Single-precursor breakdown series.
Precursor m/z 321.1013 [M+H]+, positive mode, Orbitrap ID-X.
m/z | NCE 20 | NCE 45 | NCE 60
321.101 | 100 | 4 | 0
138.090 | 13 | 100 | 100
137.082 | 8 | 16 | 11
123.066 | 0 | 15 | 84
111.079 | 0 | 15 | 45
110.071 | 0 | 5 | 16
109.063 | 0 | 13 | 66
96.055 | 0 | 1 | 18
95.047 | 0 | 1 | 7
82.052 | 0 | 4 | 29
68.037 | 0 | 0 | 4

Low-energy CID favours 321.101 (C14H17N4O3S+), whereas high-energy CID favours 138.090 (C6H10N4+).
FORMULA: C14H16N4O3S
SMILES: CN(C)c1ncc(NS(=O)(=O)c2ccc3c(c2)CCO3)cn1
